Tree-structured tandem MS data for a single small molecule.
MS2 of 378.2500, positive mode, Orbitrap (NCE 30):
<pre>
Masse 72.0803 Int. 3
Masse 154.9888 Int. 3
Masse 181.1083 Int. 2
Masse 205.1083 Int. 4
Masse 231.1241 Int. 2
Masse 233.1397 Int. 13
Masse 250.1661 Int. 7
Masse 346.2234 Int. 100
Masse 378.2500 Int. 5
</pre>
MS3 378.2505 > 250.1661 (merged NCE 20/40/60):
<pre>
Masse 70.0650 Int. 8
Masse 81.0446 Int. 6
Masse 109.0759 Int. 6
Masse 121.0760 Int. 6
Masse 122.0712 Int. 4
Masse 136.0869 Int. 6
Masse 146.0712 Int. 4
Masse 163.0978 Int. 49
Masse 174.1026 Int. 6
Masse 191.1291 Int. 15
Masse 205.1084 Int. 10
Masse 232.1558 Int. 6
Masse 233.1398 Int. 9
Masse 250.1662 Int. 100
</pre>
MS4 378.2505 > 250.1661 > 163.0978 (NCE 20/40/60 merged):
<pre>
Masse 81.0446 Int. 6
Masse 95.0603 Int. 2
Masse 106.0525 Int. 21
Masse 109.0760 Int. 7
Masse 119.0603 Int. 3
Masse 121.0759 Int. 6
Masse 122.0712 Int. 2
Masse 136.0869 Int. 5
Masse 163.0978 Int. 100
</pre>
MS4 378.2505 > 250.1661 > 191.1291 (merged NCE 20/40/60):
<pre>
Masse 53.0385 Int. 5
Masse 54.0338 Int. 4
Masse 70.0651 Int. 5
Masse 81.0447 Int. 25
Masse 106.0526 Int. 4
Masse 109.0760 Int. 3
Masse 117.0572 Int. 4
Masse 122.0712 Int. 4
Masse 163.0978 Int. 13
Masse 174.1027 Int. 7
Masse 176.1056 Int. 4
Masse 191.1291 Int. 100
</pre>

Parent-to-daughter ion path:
C19H32N5O3+ -(C7H12O2)-> C12H20N5O+ -(C4H9NO)-> C8H11N4+
C19H32N5O3+ -(C7H12O2)-> C12H20N5O+ -(C2H5NO)-> C10H15N4+
{"adduct": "[M+H]+", "formula": "C19H31N5O3", "smiles": "CNC(=O)c1nc(C)c(C)c(N2CCC(NCC3(OC)CCOCC3)C2)n1"}
